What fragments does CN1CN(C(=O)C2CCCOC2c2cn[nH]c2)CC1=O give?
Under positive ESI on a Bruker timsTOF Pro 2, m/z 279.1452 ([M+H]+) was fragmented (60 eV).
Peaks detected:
81.045 100 [C4H5N2+]; 119.061 67 [C7H7N2+]; 80.050 59 [C5H6N+]; 93.057 42 [C6H7N+]; 95.024 31 [C4H3N2O+]; 107.061 30 [C6H7N2+]; 105.044 13 [C6H5N2+]; 95.060 11 [C5H7N2+]; 77.039 11; 91.055 11; 106.065 10 [C7H8N+]; 93.045 9 [C5H5N2+]
Collision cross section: 172.2
